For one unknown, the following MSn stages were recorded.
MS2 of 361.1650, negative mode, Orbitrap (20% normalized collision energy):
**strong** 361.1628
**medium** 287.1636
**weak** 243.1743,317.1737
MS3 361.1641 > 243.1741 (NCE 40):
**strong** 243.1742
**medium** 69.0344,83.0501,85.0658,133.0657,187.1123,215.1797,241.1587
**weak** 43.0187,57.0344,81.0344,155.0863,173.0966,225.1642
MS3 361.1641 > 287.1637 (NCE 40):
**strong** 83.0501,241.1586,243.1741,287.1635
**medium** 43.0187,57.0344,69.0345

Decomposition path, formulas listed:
C20H25O6- -(C3H2O5)-> C17H23O-
C20H25O6- -(C2H2O3)-> C18H23O3-
- State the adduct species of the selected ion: [M-H]-
- Formula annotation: C20H26O6
- Which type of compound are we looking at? Lipids and lipid-like molecules > Prenol lipids > Terpene lactones
- Putative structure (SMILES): CC1CCC23COC(=O)C2=CC(O)CC3C1(C)CCC1=CC(O)OC1=O
